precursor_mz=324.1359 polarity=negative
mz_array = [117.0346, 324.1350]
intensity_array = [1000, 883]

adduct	[M-H]-
neutral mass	325.1426
formula	C18H19N3O3
fragments	117.0346 C8H5O-
rdbe	11
smiles	Cn1cc(C2OCCCC2NC(=O)c2coc3ccccc23)cn1
instrument	Bruker timsTOF Pro 2
collision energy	20 eV
ccs	180.5
